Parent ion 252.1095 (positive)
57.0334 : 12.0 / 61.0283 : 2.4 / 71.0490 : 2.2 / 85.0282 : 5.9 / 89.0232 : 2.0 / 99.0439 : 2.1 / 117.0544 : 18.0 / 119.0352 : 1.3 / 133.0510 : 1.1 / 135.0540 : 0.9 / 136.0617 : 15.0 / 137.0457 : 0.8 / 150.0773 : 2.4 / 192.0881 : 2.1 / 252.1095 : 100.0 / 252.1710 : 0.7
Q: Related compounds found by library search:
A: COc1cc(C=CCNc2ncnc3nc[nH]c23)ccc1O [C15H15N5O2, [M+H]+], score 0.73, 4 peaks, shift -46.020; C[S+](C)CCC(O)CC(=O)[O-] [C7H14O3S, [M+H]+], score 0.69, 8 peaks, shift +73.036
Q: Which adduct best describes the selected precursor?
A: [M+H]+
Q: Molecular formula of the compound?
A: C10H13N5O3
Q: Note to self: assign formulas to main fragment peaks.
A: 136.0617 C5H6N5+; 117.0544 C5H9O3+; 85.0282 C4H5O2+; 57.0334 C3H5O+
Q: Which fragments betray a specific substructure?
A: 136.0617 = protonated adenine
Q: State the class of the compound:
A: Organoheterocyclic compounds > Imidazopyrimidines > Purines and purine derivatives
Q: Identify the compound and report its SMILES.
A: COC(=O)C(O)CCn1cnc2c(N)ncnc21
Q: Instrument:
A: Orbitrap ID-X
Q: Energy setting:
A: stepped or merged NCE 15/20/60
